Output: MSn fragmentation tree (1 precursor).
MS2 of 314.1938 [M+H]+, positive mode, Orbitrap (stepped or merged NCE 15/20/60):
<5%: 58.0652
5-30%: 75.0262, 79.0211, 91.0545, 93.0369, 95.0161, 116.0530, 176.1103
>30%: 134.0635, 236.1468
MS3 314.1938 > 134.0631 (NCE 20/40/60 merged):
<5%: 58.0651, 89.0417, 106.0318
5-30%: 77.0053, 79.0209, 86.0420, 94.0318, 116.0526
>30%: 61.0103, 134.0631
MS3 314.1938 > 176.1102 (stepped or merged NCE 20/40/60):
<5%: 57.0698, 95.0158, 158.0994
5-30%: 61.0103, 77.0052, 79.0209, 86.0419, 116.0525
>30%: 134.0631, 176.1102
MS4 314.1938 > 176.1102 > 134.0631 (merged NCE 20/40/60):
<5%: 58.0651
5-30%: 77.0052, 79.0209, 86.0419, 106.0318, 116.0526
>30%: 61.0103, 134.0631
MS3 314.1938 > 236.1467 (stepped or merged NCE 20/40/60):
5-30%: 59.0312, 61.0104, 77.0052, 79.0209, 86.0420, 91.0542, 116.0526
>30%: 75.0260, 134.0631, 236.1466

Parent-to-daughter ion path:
C19H28NOSi+ -(C6H6)-> C13H22NOSi+
State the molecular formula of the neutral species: C19H27NOSi. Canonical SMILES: CC(C)(C)[Si](OCCCN)(c1ccccc1)c1ccccc1.
